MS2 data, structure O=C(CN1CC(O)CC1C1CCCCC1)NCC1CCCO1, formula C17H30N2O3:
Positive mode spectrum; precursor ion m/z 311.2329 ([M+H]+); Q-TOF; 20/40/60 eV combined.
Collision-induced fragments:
> 30 %: 182.154 [C11H20NO+]; 311.234 [C17H31N2O3+]. 5–30 %: 67.055 [C5H7+]; 82.065 [C5H8N+]; 93.070 [C7H9+]; 100.076 [C5H10NO+]; 164.144 [C11H18N+]. ≤ 5 %: 68.051 [C4H6N+]; 77.039 [C6H5+]; 79.054 [C6H7+]; 81.070 [C6H9+]; 85.065 [C5H9O+]; 86.060 [C4H8NO+]; 91.055 [C7H7+]; 95.086 [C7H11+]; 102.092 [C5H12NO+]; 107.086 [C8H11+]; 109.102 [C8H13+]; 135.117 [C10H15+]; 293.223 [C17H29N2O2+].
CCS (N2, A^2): 182.2
